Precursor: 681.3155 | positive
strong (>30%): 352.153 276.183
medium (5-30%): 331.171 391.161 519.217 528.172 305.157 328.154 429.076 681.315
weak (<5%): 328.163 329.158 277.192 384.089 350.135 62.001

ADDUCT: [2M+Na]+
FORMULA: C19H23NO4
FRAGMENTS: 352.153 C19H23NNaO4+; 328.154 C19H22NO4+
SMILES: c1cccc2c1OCCC2C(=O)N1CC2CCCCC2(C(=O)O)C1
INSTRUMENT: Bruker timsTOF Pro 2
COLLISION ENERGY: 20/40/60 eV combined
CCS: 243.4
